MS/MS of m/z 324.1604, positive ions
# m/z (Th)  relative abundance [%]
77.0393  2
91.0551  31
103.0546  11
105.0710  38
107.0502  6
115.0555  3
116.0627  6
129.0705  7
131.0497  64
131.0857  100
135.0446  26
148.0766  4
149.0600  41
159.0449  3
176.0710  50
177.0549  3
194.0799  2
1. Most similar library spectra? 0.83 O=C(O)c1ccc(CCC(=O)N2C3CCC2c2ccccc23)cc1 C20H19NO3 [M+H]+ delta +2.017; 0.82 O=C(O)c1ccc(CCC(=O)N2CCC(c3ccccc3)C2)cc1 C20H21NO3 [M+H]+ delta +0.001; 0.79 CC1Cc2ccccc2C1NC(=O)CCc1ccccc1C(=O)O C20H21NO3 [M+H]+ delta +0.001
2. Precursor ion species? [M+H]+
3. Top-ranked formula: C20H21NO3
4. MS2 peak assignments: 176.0710 C10H10NO2+; 149.0600 C9H9O2+; 135.0446 C8H7O2+; 131.0857 C10H11+; 131.0497 C9H7O+; 105.0710 C8H9+; 103.0546 C8H7+; 91.0551 C7H7+
5. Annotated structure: CC1(NC(=O)CCc2ccc(C(=O)O)cc2)Cc2ccccc2C1
6. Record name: 4-{2-[(2-methyl-2,3-dihydro-1H-inden-2-yl)carbamoyl]ethyl}benzoic acid
7. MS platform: Bruker timsTOF Pro 2
8. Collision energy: 40 eV
9. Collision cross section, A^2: 175.7
